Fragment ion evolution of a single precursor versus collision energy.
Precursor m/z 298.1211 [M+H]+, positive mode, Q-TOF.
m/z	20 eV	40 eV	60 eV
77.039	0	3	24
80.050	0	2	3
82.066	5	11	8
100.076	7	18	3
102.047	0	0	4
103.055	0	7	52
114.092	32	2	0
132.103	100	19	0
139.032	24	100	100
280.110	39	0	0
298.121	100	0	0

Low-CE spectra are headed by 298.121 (C15H21ClNO3+); high-CE spectra are headed by 139.032 (C8H8Cl+).
Fragments	280.110 C15H19ClNO2+; 139.032 C8H8Cl+; 132.103 C6H14NO2+; 114.092 C6H12NO+; 103.055 C8H7+; 100.076 C5H10NO+; 82.066 C5H8N+; 77.039 C6H5+
Formula	C15H20ClNO3
Smiles	COC1CC(CO)N(C(=O)Cc2cccc(C)c2Cl)C1
Name	2-(2-chloro-3-methylphenyl)-1-[(2S,4S)-2-(hydroxymethyl)-4-methoxypyrrolidin-1-yl]ethan-1-one
